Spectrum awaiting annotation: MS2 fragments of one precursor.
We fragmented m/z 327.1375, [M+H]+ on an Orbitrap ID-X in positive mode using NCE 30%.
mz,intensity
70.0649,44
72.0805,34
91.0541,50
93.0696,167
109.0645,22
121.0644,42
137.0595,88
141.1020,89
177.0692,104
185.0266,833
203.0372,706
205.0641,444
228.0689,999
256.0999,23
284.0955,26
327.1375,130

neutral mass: 326.1300
fragments: 228.0689 C10H14NO3S+, 205.0641 C7H13N2O3S+, 185.0266 C8H9O3S+
formula: C15H22N2O4S
rdbe: 6
smiles: COc1ccc(C)cc1S(=O)(=O)N(C)CC(=O)N1CCCC1
